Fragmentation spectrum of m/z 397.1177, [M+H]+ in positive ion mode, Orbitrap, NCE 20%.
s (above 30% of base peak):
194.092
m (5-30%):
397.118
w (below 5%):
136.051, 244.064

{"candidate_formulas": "C19H17ClN6O2 (+0.7 ppm), C17H21F4O4P (-2.4 ppm), C9H23ClF2N8OS2 (+2.9 ppm); 94 CHNOPSFCl formulas within 5 ppm", "formula": "C19H17ClN6O2", "fragments": "194.092 C9H12N3O2+, 136.051 C6H6N3O+", "smiles": "CC(=O)c1cc(C(=O)NC(C)Cn2ccc(-c3ccc(C#N)c(Cl)c3)n2)[nH]n1"}
